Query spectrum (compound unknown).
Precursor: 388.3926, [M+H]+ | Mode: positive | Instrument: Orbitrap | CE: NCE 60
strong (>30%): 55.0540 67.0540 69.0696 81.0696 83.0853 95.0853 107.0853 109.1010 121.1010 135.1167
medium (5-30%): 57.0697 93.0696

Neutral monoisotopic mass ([M+H]+): 388.3926 - 1.0073 = 387.3853 Da
No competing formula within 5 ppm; C27H49N fits at -3.0 ppm with RDBE 4.
Breaking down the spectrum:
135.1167 C10H15+, loss of C17H35N
109.1010 C8H13+, loss of C19H37N
107.0853 C8H11+, loss of C19H39N
95.0853 C7H11+, loss of C20H39N
83.0853 C6H11+, loss of C21H39N
81.0696 C6H9+, loss of C21H41N
69.0696 C5H9+, loss of C22H41N
67.0540 C5H7+, loss of C22H43N
55.0540 C4H7+, loss of C23H43N
Assign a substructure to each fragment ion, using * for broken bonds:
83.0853 *CCCC(C)C
69.0696 *CCC(C)C
55.0540 *CC(C)C
In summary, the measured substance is CC(C)CCCC(C)C1CCC2C3CCC4CC(N)CCC4(C)C3CCC12C, of composition C27H49N.
